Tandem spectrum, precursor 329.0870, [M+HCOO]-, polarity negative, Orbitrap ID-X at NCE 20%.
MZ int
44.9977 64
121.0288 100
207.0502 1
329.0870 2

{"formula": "C13H16O7", "class": "Organic oxygen compounds > Organooxygen compounds", "np_class": "Shikimates and Phenylpropanoids; Phenolic acids (C6-C1)", "smiles": "O=Cc1ccccc1OC1OC(CO)C(O)C(O)C1O", "name": "Helicin", "reported_from": "Crepis foetida"}
